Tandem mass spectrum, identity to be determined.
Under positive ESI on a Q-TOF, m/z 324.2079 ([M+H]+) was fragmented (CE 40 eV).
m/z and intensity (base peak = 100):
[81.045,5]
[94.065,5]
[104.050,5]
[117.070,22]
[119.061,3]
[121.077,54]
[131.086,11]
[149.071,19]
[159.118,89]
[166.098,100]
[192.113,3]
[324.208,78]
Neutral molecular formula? C20H25N3O
Chemical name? N-[1-(5,6,7,8-tetrahydronaphthalen-2-yl)ethyl]-5H,6H,7H,8H-imidazo[1,5-a]pyridine-7-carboxamide
In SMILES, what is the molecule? CC(NC(=O)C1CCn2cncc2C1)c1ccc2c(c1)CCCC2
